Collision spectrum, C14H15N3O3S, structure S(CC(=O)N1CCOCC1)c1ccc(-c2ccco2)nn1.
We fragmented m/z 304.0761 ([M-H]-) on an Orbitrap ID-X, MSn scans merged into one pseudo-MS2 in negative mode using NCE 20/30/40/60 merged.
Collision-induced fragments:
41.9983:99[CNO-] 57.9753:129[CNS-] 59.9912:32[CH2NS-] 70.9834:358[C2HNS-] 71.9913:32[C2H2NS-] 113.9894:38 117.0346:34 131.0376:59 145.0294:293 191.0822:102 213.0540:34 214.0620:200 247.0420:45 261.0575:242 262.0654:999[C12H12N3O2S-] 304.0759:584[C14H14N3O3S-]
